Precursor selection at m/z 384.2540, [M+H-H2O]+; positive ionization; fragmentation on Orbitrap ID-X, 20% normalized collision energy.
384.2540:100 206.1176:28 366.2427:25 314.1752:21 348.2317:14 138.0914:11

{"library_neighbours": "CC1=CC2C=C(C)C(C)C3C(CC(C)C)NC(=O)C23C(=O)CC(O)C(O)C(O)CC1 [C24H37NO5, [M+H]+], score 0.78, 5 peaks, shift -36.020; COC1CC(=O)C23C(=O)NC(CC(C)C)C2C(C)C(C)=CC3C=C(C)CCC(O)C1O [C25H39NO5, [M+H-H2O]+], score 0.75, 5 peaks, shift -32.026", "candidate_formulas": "C16H37ClFN5O3 (+1.0 ppm), C24H35NO4 (+1.7 ppm), C18H37F2NO6 (-4.0 ppm), C22H32FN5O (-4.5 ppm), C19H35F4NO3 (+4.9 ppm); 17 CHNOPSFCl formulas within 5 ppm", "formula": "C24H35NO4", "fragments": "366.2427 C24H32NO2+, 348.2317 C24H30NO+, 314.1752 C19H24NO3+, 206.1176 C12H16NO2+", "smiles": "CC1=CC2C=C(C)C(C)C3C(CC(C)C)NC(=O)C23C(=O)C=CC(O)C(O)CC1", "name": "Aspochalasin D"}
